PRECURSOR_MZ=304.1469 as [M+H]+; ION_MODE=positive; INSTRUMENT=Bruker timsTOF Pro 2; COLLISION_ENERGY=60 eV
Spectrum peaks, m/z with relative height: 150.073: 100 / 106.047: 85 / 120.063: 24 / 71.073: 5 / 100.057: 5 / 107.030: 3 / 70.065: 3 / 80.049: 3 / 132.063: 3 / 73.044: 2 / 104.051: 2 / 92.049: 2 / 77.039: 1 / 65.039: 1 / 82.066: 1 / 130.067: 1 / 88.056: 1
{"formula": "C13H19F2N3O3", "smiles": "FC1(F)COCCN(Cc2nnc(C3CCCOC3)o2)C1"}
